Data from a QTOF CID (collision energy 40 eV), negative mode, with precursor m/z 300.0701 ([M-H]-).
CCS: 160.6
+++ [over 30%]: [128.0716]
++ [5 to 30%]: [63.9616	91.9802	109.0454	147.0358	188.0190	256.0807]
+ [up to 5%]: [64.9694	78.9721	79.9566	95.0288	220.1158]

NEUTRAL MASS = 301.0784
PRECURSOR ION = C13H15FNO4S-
FRAGMENTS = 256.0807 C12H15FNO2S-; 188.0190 C7H7FNO2S-; 128.0716 C6H10NO2-; 91.9802 CH2NO2S-; 63.9616 O2S-
NEUTRAL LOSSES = CO2 (carbon dioxide) to 256.0807
FORMULA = C13H16FNO4S
RDBE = 6
GROUPS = carboxylic acid; sulfonamide; benzene ring; piperidine; aryl fluoride
SMILES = O=C(O)C1CCCN(S(=O)(=O)Cc2cccc(F)c2)C1
